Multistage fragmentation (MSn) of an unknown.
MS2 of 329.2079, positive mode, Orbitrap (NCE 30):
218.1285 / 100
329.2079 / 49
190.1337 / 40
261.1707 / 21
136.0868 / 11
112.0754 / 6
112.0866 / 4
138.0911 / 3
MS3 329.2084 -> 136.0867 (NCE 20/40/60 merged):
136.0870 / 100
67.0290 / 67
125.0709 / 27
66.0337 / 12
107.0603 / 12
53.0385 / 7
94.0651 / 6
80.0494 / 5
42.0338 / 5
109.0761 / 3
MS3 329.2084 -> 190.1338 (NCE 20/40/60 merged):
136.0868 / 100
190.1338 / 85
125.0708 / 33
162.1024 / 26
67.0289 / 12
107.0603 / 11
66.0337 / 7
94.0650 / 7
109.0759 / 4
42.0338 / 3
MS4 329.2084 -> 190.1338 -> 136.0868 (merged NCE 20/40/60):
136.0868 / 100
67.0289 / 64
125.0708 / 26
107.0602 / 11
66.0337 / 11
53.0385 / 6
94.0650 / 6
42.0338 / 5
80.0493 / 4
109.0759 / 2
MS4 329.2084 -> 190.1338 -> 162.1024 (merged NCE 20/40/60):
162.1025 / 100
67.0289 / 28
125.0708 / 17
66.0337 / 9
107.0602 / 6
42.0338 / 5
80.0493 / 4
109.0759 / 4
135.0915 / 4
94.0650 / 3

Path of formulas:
C17H25N6O+ -(C10H15N3O)-> C7H10N3+
C17H25N6O+ -(C6H9N3O)-> C11H16N3+ -(C4H6)-> C7H10N3+
C17H25N6O+ -(C6H9N3O)-> C11H16N3+ -(C2H4)-> C9H12N3+
Which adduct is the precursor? [M+H]+. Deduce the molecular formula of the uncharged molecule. C17H24N6O. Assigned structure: Cc1cc(C)nc(N2CCC(C(=O)NCCn3cccn3)CC2)n1. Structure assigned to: 1-(4,6-dimethyl-2-pyrimidinyl)-N-[2-(1H-pyrazol-1-yl)ethyl]-4-piperidinecarboxamide.
